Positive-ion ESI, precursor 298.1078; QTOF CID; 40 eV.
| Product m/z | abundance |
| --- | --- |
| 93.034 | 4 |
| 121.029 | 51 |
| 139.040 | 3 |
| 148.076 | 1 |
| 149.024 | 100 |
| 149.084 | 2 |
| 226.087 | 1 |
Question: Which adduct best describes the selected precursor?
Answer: [M+H]+
Question: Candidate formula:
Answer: C17H15NO4
Question: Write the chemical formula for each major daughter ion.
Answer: 149.024 C8H5O3+; 121.029 C7H5O2+; 93.034 C6H5O+
Question: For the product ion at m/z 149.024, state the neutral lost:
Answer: C9H11NO
Question: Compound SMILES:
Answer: c1cc(C)cc2c1N(C(=O)c1cccc(C(=O)O)c1)CCO2
